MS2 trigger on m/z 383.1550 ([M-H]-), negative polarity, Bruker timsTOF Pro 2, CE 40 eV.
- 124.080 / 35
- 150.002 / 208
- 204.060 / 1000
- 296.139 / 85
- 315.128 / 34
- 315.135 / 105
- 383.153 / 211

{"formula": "C20H24N4O2S", "smiles": "Cn1ccnc1Sc1ccc(NC(=O)C2CCN(C(=O)C3CC3)CC2)cc1"}
